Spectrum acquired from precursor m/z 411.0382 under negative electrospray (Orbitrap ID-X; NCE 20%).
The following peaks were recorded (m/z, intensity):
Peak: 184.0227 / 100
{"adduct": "[M+Cl]-", "formula": "C18H14F2N2O3S", "precursor_ion": "C18H14ClF2N2O3S-", "smiles": "Fc1ccc(N2C(=O)CC(SCC(=O)Nc3cccc(F)c3)C2=O)cc1"}
